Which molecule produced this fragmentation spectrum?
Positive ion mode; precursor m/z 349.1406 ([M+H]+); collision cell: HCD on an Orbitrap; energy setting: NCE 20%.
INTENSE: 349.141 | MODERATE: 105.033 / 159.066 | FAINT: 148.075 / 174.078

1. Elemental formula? C18H16N6O2
2. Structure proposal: CC(NC(=O)c1ccccc1)c1nc(-c2ccc3c(c2)nnn3C)no1
3. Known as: N-{1-[3-(1-methyl-1H-1,2,3-benzotriazol-5-yl)-1,2,4-oxadiazol-5-yl]ethyl}benzamide
